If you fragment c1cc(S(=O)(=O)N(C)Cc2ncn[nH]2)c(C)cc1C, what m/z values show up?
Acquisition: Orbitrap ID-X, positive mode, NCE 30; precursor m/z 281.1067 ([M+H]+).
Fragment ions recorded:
picco 44.0493: 2 C2H6N+
picco 79.0539: 3
picco 82.0397: 6 C3H4N3+
picco 83.0475: 4 C3H5N3+
picco 100.0502: 22
picco 105.0695: 94 C8H9+
picco 111.0662: 46 C4H7N4+
picco 121.0645: 3
picco 123.0800: 100
picco 133.0756: 34
picco 169.0315: 74 C8H9O2S+
picco 175.0283: 59 C4H7N4O2S+
picco 186.1024: 3
picco 200.0738: 6 C9H14NO2S+
picco 212.0739: 5 C10H14NO2S+
picco 238.0643: 3
picco 281.1069: 6 C12H17N4O2S+
